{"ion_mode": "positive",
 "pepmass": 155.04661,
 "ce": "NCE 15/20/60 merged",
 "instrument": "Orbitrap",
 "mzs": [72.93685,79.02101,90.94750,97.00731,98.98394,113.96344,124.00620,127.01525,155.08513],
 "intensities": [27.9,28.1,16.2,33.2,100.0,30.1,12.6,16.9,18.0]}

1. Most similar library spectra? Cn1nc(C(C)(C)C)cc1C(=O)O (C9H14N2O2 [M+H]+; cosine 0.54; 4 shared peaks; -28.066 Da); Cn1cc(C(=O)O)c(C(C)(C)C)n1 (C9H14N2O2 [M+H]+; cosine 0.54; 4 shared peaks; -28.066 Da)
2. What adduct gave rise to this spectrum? [M+H]+
3. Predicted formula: C4H11O4P
4. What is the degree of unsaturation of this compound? 0
5. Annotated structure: CCOP(=O)(O)OCC
6. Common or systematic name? diethyl hydrogen phosphate
